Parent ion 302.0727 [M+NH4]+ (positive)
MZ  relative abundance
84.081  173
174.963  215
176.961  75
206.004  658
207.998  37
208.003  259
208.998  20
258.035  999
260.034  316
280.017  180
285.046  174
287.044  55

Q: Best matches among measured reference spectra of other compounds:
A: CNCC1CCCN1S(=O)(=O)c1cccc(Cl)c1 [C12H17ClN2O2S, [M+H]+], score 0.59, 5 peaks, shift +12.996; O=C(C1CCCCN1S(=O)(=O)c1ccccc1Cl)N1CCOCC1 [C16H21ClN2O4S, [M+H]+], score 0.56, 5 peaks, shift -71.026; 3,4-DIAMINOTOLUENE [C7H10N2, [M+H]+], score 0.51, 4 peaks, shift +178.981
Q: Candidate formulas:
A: C7H10F2N4O4S (-0.7 ppm), C12H13ClN2O2S (+0.9 ppm), C10H6F6N2O (+1.6 ppm), C7H13ClF4N2OS (+5.5 ppm), C13H14ClO3P (+6.9 ppm); 54 CHNOPSFCl formulas within 10 ppm
Q: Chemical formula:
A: C12H13ClN2O2S
Q: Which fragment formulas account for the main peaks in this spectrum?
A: 258.035 C11H13ClNO2S+; 206.004 C7H9ClNO2S+; 174.963 C6H4ClO2S+
Q: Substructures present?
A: nitrile, sulfonamide, benzene ring, aryl chloride
Q: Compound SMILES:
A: CN(C1(C#N)CCC1)S(=O)(=O)c1ccccc1Cl
Q: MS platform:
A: Bruker timsTOF Pro 2
Q: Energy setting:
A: 20 eV
Q: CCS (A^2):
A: 165.2
